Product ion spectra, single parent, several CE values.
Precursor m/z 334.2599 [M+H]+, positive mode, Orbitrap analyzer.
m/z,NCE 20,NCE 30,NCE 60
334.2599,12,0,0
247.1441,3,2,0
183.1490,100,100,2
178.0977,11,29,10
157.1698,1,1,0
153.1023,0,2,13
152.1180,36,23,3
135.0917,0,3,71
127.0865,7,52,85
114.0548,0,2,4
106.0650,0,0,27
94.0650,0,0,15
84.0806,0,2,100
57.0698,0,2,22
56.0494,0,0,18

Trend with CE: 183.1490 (C10H19N2O+) dominant early, 84.0806 (C5H10N+) dominant late.
Top-ranked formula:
C18H31N5O
Top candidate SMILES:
CN(C)c1cccc(CNC(=O)NC2CCN(C(C)(C)C)CC2)n1
